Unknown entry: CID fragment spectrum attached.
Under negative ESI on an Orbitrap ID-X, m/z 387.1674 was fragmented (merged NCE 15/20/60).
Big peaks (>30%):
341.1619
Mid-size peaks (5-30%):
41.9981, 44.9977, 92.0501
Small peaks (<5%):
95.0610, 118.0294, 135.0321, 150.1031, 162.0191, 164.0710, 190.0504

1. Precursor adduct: [M+HCOO]-
2. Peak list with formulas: 341.1619 C18H21N4O3-, 162.0191 C8H4NO3-, 118.0294 C7H4NO-, 92.0501 C6H6N-, 44.9977 CHO2-, 41.9981 CNO-
3. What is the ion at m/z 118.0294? C7H4NO-
4. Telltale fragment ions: 41.9981 = cyanate
5. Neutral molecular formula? C18H22N4O3
6. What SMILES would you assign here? C1(c2cnn(C)c2)CCN(C(=O)Nc2ccc(C(=O)OCC)cc2)C1
